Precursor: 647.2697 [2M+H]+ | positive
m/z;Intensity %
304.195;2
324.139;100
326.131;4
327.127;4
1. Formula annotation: C15H21N3O3S
2. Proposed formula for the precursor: C30H43N6O6S2+
3. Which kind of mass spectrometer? Bruker timsTOF Pro 2
4. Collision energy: 20 eV
5. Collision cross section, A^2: 248.9
